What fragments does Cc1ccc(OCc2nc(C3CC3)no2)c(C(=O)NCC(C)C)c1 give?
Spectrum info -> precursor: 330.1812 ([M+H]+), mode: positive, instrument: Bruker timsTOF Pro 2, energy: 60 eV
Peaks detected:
67.042 12
68.050 29
77.039 40
78.047 42
89.039 41
90.035 2
91.055 56
92.050 3
95.061 46
104.049 5
105.034 56
106.042 70
107.049 36
116.050 71
118.066 13
119.050 9
134.037 78
135.044 100
146.060 14
147.046 2
Ion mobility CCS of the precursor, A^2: 181.6
